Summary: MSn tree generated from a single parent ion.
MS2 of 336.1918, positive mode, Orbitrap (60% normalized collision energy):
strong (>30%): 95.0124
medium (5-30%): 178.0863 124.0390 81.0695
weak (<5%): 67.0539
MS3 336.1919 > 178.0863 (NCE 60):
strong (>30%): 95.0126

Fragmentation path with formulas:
C17H26N3O4+ -(C7H14N2O2)-> C10H12NO2+
Ion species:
[M+H]+
Which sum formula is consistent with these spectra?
C17H25N3O4
Structure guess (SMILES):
C1CC(O)CCC1NC(=O)NC1CCN(C(=O)c2ccco2)CC1
